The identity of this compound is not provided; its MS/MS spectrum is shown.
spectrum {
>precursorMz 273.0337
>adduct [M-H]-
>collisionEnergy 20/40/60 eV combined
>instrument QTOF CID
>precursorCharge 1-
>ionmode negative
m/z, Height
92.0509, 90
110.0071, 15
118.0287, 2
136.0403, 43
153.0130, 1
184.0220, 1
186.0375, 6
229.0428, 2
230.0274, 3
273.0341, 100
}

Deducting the [M-H]- adduct from the precursor gives 273.0337 + 1.0073 = 274.0410 Da.
Even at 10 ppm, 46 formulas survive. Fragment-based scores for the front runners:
C13H10N2O3S -0.9 ppm, 100%
C7H11N6O2PS +2.9 ppm, 96%
C8H10F4N2O2S +3.9 ppm, 99%
C10H11FN2O4S -5.0 ppm, 100%
Fragment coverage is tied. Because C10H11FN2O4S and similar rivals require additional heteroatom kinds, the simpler C13H10N2O3S is chosen (-0.9 ppm; RDBE 10).
Top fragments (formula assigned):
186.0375 C11H8NS-, loss of C2HNO3
110.0071 C5H4NS-, loss of C8H5NO3
Fragment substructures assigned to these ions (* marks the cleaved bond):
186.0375 *c1ccc(Sc2ncccc2*)cc1
110.0071 *Sc1ncccc1*
The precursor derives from 4-[(3-carbamoylpyridin-2-yl)sulfanyl]benzoic acid (C13H10N2O3S), SMILES c1(Sc2ccc(C(=O)O)cc2)ncccc1C(N)=O.
